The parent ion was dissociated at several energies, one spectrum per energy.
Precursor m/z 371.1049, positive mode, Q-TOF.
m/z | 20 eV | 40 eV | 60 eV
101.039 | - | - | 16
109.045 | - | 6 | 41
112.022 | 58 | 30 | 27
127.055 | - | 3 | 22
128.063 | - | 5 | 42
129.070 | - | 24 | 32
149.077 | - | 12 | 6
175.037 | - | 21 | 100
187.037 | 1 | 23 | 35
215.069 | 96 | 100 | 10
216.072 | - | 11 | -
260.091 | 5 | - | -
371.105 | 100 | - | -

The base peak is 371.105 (C17H18F3N2O2S+) when the collision energy is low and 175.037 (C8H6F3O+) when it is high.
Adduct: [M+H]+
Formula: C17H17F3N2O2S
Smiles: C(F)(F)(F)Oc1cccc(C2(C(=O)NC(C)c3nccs3)CCC2)c1
Name: N-[(1S)-1-(1,3-thiazol-2-yl)ethyl]-1-[3-(trifluoromethoxy)phenyl]cyclobutane-1-carboxamide
